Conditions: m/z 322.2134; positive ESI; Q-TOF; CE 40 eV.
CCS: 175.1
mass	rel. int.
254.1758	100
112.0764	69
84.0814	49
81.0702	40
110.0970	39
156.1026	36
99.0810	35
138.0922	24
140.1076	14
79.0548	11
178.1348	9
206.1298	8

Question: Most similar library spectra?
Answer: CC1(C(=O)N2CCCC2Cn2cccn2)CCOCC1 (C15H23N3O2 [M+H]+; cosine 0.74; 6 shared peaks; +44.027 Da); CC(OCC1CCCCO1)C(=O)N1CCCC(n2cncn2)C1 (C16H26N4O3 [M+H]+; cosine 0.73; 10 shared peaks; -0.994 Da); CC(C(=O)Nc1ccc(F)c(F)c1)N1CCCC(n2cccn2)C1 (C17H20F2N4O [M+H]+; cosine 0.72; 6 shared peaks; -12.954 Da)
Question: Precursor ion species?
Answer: [M+H]+
Question: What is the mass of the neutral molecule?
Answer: 321.2052
Question: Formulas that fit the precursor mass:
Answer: C15H32NO4P (-2.4 ppm), C17H27N3O3 (+2.7 ppm), C10H24FN9O2 (+7.5 ppm); 15 CHNOPSFCl formulas within 10 ppm
Question: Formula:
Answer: C17H27N3O3
Question: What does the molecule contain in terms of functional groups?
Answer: amide, pyrrolidine, pyrazole
Question: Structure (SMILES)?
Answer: CC(OCC1CCCCO1)C(=O)N1CCCC1Cn1cccn1
Question: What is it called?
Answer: 2-[(oxan-2-yl)methoxy]-1-{2-[(1H-pyrazol-1-yl)methyl]pyrrolidin-1-yl}propan-1-one
